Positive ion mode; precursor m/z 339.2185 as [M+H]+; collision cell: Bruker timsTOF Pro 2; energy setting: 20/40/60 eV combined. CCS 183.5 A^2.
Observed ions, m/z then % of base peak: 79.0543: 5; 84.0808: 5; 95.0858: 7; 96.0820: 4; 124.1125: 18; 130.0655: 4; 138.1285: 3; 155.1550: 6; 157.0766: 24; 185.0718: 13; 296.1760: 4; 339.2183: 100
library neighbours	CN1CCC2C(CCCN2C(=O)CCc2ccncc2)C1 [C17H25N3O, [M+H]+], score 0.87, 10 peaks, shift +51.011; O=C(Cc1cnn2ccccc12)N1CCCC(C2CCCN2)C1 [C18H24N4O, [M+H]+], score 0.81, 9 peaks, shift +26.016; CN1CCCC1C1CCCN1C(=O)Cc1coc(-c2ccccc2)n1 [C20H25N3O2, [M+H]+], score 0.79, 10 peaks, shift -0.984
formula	C20H26N4O
fragments	185.0718 C11H9N2O+, 157.0766 C10H9N2+, 124.1125 C8H14N+
smiles	CN1CCCC1C1CCCN1C(=O)Cc1ccc(-n2cccn2)cc1
